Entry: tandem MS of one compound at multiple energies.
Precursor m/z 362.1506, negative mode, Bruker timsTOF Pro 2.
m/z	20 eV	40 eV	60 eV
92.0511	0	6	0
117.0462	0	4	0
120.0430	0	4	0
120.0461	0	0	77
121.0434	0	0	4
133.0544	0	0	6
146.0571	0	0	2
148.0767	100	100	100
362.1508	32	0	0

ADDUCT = [M-H]-
FORMULA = C21H21N3O3
SMILES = c1cc(O)c2c(c1)CCCN2C(=O)CCCc1nnc(-c2ccccc2)o1
